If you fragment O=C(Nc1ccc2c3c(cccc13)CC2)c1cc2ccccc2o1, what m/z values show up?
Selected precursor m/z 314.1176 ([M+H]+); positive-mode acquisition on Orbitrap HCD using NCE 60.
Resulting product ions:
strong, above 30% of base peak	145.0281 [C9H5O2+]
medium, 5-30%	89.0382 [C7H5+] 141.0696 [C11H9+] 168.0807 [C12H10N+] 171.0804
weak, below 5%	91.0539 [C7H7+] 153.0697 [C12H9+] 228.0937
